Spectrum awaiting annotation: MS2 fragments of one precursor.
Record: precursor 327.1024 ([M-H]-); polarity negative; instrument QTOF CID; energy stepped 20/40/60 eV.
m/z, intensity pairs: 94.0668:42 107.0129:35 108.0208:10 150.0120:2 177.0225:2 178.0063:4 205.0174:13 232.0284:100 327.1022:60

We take [M-H]-, so the intact neutral weighs 327.1024 + 1.0073 = 328.1097 Da.
66 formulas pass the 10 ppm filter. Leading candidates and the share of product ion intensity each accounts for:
C12H14F2N6O3 +0.4 ppm, 100%
C17H17ClN4O +1.8 ppm, 100%
C16H17N4O2P +2.3 ppm, 100%
C15H16N6OS -2.9 ppm, 100%
C12H14F2N6O3 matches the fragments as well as C17H17ClN4O; still, the formula is C17H17ClN4O (+1.8 ppm, RDBE 11).
Product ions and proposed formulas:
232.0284 C11H7ClN3O-, loss of C6H9N
108.0208 C4H2N3O-, loss of C13H14ClN
94.0668 C6H8N-, loss of C11H8ClN3O
Assign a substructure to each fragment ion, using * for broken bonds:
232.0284 *C(=O)Nc1cnn(Cc2ccc(Cl)cc2)c1
108.0208 *C(=O)Nc1cnn(*)c1
94.0668 *C1(C#N)CC(C)C1
The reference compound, CC1CC(C#N)(C(=O)Nc2cnn(Cc3ccc(Cl)cc3)c2)C1, has the formula C17H17ClN4O.
